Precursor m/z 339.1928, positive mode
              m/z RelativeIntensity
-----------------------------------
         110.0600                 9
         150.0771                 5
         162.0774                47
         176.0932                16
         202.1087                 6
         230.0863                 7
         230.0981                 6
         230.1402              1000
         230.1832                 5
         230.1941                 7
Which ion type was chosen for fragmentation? [M+H]+. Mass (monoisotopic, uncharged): 338.1855. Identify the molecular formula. C18H22N6O. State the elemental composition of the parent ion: C18H23N6O+. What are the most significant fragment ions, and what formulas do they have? 230.1402 C12H16N5+, 162.0774 C7H8N5+. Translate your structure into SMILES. Cc1cccnc1OCC1CCN(c2ncnc3c2cnn3C)CC1. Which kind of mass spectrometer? Orbitrap ID-X. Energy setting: 30% (normalized).
